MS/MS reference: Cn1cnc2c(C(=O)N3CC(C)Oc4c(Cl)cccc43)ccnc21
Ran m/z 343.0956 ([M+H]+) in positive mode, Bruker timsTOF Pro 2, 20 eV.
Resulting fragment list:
w (<5%): [132.056 [C7H6N3+]]
m (5-30%): [178.062]
s (>30%): [160.051 [C8H6N3O+] 343.096 [C17H16ClN4O2+]]
